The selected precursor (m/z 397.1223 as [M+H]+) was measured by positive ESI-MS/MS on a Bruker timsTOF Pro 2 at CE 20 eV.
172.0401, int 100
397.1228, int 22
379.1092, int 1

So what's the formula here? C21H20N2O4S. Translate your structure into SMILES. O=C(Nc1cccc(S(=O)(=O)C2CCCC2)c1)c1c[nH]c2ccccc2c1=O.
